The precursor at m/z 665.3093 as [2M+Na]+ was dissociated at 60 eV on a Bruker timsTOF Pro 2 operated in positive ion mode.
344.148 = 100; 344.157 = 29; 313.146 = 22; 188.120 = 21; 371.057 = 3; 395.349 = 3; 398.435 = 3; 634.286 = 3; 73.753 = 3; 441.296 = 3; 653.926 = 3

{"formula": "C18H19N5O", "fragments": "344.148 C18H19N5NaO+", "smiles": "CC(C)c1ccc(C(=O)Nc2cccc(-c3ncn(C)n3)c2)cn1"}
